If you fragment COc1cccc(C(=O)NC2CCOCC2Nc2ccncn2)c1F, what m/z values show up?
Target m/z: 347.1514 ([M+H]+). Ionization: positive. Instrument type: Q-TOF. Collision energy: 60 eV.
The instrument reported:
**high (30-100%)** 95.030 [C6H4F+], 96.056 [C4H6N3+], 108.056 [C5H6N3+], 110.017, 125.040 [C7H6FO+], 153.035 [C8H6FO2+]
**mid (5-30%)** 75.023 [C6H3+], 77.039, 81.045, 83.050 [C5H7O+], 95.061, 97.048, 122.072 [C6H8N3+], 148.087 [C8H10N3+], 150.067
**low (0-5%)** 69.045, 94.066, 120.057, 131.061 [C8H7N2+]
